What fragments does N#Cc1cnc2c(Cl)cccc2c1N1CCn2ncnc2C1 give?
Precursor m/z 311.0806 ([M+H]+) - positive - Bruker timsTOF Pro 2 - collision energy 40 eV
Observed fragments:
strong (>30%): 216.0330
medium (5-30%): 180.0566 194.0731 207.0802 215.0355 230.0489 242.0493 311.0810
CCS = 242.2
